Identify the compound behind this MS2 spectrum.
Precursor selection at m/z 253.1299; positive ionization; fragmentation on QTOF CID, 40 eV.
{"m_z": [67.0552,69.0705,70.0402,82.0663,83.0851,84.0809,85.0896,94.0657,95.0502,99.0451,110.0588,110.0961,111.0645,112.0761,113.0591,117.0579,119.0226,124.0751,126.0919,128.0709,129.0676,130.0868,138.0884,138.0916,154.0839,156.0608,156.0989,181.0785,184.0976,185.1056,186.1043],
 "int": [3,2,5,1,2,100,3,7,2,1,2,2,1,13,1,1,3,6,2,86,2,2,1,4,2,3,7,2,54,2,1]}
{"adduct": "[M+H]+", "neutral_mass": "252.1222", "precursor_ion": "C11H17N4O3+", "fragments": "184.0976 C9H14NO3+, 128.0709 C6H10NO2+, 84.0809 C5H10N+", "diagnostic_ions": "84.0809 = tetrahydropyridinium (piperidine type)", "formula": "C11H16N4O3", "rdbe": "6", "groups": "carboxylic acid; amide; piperidine", "smiles": "O=C(O)C1CCCN(C(=O)CCn2cncn2)C1"}
